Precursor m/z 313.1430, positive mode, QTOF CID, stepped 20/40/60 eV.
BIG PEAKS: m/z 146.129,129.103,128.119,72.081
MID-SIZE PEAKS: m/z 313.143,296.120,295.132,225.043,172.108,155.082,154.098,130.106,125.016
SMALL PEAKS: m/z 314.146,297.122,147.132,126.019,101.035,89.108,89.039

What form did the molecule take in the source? [M+H]+
Anyone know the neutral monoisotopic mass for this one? 312.1353
Formula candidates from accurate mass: C14H21ClN4O2 (+1.3 ppm), C14H23F3O2S (-4.4 ppm), C13H26Cl2N2O2 (-4.5 ppm); 41 CHNOPSFCl formulas within 10 ppm
Molecular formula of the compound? C14H21ClN4O2
What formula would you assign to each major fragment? 146.129 C6H16N3O+; 129.103 C6H13N2O+; 72.081 C4H10N+
What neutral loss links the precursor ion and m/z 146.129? C8H6ClNO
Substructure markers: 125.016 = chlorobenzyl
In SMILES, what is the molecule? C(C)(C)(N)CNC(=O)CNC(=O)NCc1ccc(Cl)cc1
Give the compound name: N-(2-amino-2-methylpropyl)-2-({[(4-chlorophenyl)methyl]carbamoyl}amino)acetamide
